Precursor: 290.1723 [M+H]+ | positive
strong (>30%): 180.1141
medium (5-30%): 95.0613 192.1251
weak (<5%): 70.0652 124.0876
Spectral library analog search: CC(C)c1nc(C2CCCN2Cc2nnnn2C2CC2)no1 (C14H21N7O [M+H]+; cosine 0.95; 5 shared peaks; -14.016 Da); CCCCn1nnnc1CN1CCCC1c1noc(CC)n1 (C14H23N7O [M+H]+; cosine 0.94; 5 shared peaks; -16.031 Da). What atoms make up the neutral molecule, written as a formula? C13H19N7O. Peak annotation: 192.1251 C9H14N5+; 180.1141 C9H14N3O+; 95.0613 C5H7N2+. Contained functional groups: tertiary amine; pyrrolidine. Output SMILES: C1CCN(Cc2nnnn2C2CC2)C1c1noc(CC)n1. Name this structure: 1-cyclopropyl-5-{[2-(5-ethyl-1,2,4-oxadiazol-3-yl)pyrrolidin-1-yl]methyl}-1H-1,2,3,4-tetrazole. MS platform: Bruker timsTOF Pro 2. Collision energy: 20 eV. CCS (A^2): 166.1.
